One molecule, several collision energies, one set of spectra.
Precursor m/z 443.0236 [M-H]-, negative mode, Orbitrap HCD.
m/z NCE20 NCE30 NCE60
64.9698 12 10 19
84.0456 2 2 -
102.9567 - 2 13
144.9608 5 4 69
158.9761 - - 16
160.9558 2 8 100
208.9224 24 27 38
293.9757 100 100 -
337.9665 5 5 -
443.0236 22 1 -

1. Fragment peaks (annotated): 293.9757 C10H10Cl2NO3S-, 64.9698 HO2S-
2. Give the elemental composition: C18H18Cl2N2O5S
3. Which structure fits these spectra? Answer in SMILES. COc1ccc(NC(=O)c2cc(S(=O)(=O)N3CCOCC3)c(Cl)cc2Cl)cc1
